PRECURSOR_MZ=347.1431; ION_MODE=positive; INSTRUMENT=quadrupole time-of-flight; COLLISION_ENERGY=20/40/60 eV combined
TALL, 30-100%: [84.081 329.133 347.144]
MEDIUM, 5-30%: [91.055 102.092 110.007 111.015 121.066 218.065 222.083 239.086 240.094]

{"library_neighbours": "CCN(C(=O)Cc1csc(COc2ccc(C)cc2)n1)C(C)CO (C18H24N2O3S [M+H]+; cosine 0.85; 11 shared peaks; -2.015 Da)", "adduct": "[M+H]+", "neutral_mass": "346.1351", "formula": "C18H22N2O3S", "groups": "amide, alcohol, benzene ring, thiazole", "smiles": "Cc1ccc(OCc2nc(CC(=O)N(C)C3(CO)CC3)cs2)cc1"}
